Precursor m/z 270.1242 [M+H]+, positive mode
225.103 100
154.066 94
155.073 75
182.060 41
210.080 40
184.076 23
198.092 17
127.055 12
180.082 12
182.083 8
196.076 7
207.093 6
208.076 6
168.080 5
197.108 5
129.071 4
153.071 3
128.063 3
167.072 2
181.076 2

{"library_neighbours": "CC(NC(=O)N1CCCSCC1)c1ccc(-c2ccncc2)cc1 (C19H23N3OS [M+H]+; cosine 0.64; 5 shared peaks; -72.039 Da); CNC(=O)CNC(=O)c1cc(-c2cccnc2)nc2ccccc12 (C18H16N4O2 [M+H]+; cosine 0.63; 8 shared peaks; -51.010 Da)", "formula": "C15H15N3O2", "precursor_ion": "C15H16N3O2+", "fragments": "225.103 C14H13N2O+; 210.080 C13H10N2O+; 182.060 C12H8NO+; 155.073 C11H9N+; 154.066 C11H8N+", "smiles": "CC(NC(=O)c1cncc(-c2ccccc2)c1)C(N)=O", "instrument": "Bruker timsTOF Pro 2", "collision_energy": "40 eV", "ccs": "169.8"}
